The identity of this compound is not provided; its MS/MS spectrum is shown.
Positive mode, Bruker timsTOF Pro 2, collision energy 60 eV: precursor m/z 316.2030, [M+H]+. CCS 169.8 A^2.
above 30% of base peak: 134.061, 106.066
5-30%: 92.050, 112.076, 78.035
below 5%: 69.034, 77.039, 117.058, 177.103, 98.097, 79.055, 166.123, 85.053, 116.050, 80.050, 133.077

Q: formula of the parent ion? C18H26N3O2+. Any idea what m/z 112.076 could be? C6H10NO+. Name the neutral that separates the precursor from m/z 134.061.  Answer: C10H18N2O. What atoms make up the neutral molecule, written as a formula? C18H25N3O2. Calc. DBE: 8. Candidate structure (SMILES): CC1(C)CN(C(=O)C2CC2)CCN1C(=O)CCc1cccnc1. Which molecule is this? 1-(4-cyclopropanecarbonyl-2,2-dimethylpiperazin-1-yl)-3-(pyridin-3-yl)propan-1-one.
